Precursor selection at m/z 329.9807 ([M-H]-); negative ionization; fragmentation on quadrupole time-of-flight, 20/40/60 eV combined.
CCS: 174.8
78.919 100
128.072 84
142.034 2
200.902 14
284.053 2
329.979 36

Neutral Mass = 330.9878
Formula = C12H14BrNO3S
Precursor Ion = C12H13BrNO3S-
Fragments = 200.902 C6H2BrOS-, 128.072 C6H10NO2-, 78.919 Br-
Rdbe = 6
Name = 1-[2-(5-bromothiophen-2-yl)acetyl]piperidine-4-carboxylic acid
Smiles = O=C(O)C1CCN(C(=O)Cc2ccc(Br)s2)CC1
